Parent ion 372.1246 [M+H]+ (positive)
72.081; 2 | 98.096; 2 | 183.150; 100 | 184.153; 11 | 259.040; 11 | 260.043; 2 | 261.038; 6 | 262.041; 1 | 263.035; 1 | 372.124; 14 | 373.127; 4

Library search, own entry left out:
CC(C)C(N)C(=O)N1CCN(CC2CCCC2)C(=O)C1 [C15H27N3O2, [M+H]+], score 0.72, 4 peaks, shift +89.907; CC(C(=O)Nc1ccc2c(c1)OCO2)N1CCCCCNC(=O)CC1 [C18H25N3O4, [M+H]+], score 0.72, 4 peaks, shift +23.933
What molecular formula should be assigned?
C17H23Cl2N3O2
What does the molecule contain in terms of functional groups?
amide; tertiary amine; benzene ring; piperidine; aryl chloride
Molecular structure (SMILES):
CCN(CC(=O)Nc1cc(Cl)ccc1Cl)CC(=O)N1CCCCC1
Instrument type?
Bruker timsTOF Pro 2
Energy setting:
20 eV
CCS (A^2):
192.9
